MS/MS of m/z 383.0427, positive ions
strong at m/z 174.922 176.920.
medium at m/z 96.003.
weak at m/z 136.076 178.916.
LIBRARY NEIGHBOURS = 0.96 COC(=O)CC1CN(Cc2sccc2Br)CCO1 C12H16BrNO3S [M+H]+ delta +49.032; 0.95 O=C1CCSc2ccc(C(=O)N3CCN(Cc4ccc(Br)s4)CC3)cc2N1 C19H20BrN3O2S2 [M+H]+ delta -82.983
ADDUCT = [M+H]+
FORMULA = C16H19BrN2O2S
RDBE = 8
GROUPS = amide, methoxy, tertiary amine, benzene ring, thiophene, aryl bromide
SMILES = COc1ccc(NC(=O)C(C)N(C)Cc2ccc(Br)s2)cc1
INSTRUMENT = Bruker timsTOF Pro 2
COLLISION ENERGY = 40 eV
CCS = 181.5
